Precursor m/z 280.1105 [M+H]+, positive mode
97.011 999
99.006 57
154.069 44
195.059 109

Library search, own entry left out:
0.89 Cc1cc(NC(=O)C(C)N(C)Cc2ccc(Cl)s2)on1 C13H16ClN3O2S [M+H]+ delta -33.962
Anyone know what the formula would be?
C13H17N3O2S
Double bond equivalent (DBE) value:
7
Can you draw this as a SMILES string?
Cc1cc(NC(=O)C(C)N(C)Cc2cccs2)on1
Instrument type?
Bruker timsTOF Pro 2
Collision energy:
20 eV
Collision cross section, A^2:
163.0
